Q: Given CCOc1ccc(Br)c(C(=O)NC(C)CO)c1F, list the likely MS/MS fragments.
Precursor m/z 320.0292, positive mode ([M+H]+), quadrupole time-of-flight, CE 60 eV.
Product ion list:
strong (>30%): 160.940 188.935
medium (5-30%): 82.022 110.016 110.924 134.925 216.932
weak (<5%): 81.014 90.010 187.927
CCS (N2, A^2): 229.6
